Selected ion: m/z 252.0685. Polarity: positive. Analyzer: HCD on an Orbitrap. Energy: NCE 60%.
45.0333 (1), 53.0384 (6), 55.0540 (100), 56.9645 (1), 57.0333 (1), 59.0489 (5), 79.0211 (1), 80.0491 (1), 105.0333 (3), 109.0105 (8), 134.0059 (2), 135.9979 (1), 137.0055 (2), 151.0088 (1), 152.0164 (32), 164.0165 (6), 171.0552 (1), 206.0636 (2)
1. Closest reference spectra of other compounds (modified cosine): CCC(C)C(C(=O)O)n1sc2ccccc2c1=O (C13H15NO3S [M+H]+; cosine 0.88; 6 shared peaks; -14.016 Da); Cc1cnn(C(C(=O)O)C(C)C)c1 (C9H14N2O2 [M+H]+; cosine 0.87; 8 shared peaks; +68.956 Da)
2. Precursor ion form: [M+H]+
3. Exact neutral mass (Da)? 251.0616
4. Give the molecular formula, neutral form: C12H13NO3S
5. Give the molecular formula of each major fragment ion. 164.0165 C8H6NOS+; 152.0164 C7H6NOS+; 59.0489 C3H7O+; 55.0540 C4H7+; 53.0384 C4H5+
6. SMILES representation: CC(C)C(C(=O)O)n1sc2ccccc2c1=O
